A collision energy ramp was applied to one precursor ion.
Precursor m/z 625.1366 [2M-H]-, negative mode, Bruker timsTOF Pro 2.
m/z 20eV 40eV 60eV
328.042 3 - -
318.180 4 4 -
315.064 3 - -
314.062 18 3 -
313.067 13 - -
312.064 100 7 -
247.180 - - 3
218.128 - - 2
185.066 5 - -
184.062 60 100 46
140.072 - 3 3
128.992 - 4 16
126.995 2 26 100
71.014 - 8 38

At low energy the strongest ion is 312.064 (C14H15ClNO5-), but at high energy 126.995 (C6H4ClO-) outgrows it.
fragments: 312.064 C14H15ClNO5-; 184.062 C8H10NO4-; 126.995 C6H4ClO-; 71.014 C3H3O2-
formula: C14H16ClNO5
smiles: O=C(O)C1COCCN1C(=O)CCOc1ccc(Cl)cc1
name: 4-[3-(4-chlorophenoxy)propanoyl]morpholine-3-carboxylic acid
